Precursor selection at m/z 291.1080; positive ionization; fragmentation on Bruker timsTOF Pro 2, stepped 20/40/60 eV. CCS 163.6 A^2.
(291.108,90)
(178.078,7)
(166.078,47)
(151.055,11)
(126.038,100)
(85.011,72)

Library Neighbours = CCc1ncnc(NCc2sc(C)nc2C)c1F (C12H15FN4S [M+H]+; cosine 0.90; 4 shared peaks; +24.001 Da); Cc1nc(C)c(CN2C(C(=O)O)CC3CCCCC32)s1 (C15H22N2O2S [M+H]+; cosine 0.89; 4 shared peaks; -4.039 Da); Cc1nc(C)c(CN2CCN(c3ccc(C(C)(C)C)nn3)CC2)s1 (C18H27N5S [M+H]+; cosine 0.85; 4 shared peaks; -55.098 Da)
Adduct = [M+H]+
Neutral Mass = 290.1001
Formula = C14H15FN4S
Smiles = Cc1nc(CNc2nc3cccc(F)c3n2C)c(C)s1
